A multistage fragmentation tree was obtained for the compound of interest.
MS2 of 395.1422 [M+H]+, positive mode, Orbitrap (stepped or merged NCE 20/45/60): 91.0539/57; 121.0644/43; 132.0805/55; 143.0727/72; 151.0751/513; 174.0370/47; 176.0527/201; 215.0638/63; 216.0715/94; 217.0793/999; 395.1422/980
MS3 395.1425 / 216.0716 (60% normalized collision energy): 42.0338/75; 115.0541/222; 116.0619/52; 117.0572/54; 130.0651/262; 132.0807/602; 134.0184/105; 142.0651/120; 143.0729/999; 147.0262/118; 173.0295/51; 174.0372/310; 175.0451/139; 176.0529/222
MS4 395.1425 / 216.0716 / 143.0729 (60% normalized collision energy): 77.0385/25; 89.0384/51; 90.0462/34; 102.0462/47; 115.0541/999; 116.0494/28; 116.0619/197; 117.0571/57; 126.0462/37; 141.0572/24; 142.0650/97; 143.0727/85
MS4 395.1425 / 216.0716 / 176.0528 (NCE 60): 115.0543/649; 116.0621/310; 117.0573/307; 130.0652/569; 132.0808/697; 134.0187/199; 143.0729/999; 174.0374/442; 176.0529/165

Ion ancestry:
C22H23N2O3S+, minus C10H11O3 gives C12H12N2S+, minus C2H3NS gives C10H9N+
C22H23N2O3S+, minus C10H11O3 gives C12H12N2S+, minus C2H2N gives C10H10NS+
formula: C22H22N2O3S
smiles: COc1cc(CC(=O)N2CCc3cc(-c4csc(C)n4)ccc32)cc(OC)c1
name: 2-(3,5-DIMETHOXYPHENYL)-1-[5-(2-METHYL-1,3-THIAZOL-4-YL)-2,3-DIHYDRO-1H-INDOL-1-YL]ETHAN-1-ONE
